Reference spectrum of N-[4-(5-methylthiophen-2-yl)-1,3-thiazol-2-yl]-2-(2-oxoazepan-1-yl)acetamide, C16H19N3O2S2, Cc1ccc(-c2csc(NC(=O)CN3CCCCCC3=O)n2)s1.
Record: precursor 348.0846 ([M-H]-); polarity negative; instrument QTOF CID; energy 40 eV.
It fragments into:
71.991 2
193.997 22 C8H6N2S2-
194.093 97
195.006 100 C8H7N2S2-
348.085 25 C16H18N3O2S2-
Collision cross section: 258.1
